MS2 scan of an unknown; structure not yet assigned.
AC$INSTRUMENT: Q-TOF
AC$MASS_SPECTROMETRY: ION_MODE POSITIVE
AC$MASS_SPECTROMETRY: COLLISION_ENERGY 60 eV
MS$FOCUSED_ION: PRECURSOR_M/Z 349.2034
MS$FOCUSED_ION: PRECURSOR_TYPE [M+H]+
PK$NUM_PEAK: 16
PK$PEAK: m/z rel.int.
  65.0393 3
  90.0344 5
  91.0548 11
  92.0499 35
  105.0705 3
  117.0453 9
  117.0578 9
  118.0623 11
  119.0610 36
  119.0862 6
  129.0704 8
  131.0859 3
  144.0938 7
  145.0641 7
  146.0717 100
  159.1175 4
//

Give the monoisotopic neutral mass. 348.1950. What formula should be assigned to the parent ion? C21H25N4O+. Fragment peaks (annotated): 146.0717 C8H8N3+, 92.0499 C6H6N+, 91.0548 C7H7+. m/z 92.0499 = C6H6N+. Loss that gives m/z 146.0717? C13H17NO. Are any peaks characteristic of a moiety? 91.0548 = benzyl/tropylium. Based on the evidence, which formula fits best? C21H24N4O. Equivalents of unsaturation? 12. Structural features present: amide, benzene ring, pyridine, pyrrolidine, pyrazole. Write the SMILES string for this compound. Cc1cc(C)cc(C2CCN(C(=O)Cn3ncc4cc(C)cnc43)C2)c1. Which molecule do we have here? 1-[3-(3,5-dimethylphenyl)pyrrolidin-1-yl]-2-{5-methyl-1H-pyrazolo[3,4-b]pyridin-1-yl}ethan-1-one.
